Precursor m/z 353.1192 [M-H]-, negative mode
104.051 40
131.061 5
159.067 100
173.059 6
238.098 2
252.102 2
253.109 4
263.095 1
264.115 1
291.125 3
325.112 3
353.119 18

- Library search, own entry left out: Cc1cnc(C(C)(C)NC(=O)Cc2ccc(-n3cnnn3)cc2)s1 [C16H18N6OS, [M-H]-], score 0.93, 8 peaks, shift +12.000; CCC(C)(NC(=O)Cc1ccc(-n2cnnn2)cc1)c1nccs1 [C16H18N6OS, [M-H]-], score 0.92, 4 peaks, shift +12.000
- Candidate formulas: C17H18N6OS (+0.6 ppm), C11H23ClF4N4S (-0.9 ppm), C24H18O3 (+2.5 ppm), C15H28Cl2N2OS (-9.8 ppm); 90 CHNOPSFCl formulas within 10 ppm
- Provide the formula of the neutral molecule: C17H18N6OS
- Substructure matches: amide; benzene ring; thiazole
- Top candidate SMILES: Cc1cnc(C(NC(=O)Cc2ccc(-n3cnnn3)cc2)C2CC2)s1
- Instrument: Bruker timsTOF Pro 2
- Which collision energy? 20 eV
- CCS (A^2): 188.5
